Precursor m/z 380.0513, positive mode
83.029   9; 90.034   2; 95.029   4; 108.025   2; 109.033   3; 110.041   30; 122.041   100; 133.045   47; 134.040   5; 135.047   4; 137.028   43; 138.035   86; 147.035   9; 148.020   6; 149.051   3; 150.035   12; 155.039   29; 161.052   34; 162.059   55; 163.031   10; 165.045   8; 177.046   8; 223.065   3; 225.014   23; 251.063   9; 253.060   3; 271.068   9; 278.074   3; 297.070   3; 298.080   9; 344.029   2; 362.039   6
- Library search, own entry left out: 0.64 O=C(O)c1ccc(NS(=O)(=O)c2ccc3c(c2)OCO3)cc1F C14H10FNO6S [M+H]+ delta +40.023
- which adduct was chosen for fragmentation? [M+H]+
- Which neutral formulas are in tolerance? C16H11F2N3O4S (+0.5 ppm), C19H8ClF2N5 (+1.0 ppm), C19H10FN3O3S (+3.5 ppm), C14H19ClNO5PS (+8.0 ppm), C14H19FNO4PS2 (-9.7 ppm); 163 CHNOPSFCl formulas within 10 ppm
- What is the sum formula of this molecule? C16H11F2N3O4S
- Tentative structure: OC(=O)c1cc(F)ccc1NS(=O)(=O)c1cnn(-c2ccccc2F)c1
- Instrument: Bruker timsTOF Pro 2
- Which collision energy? 40 eV
- CCS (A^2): 180.4
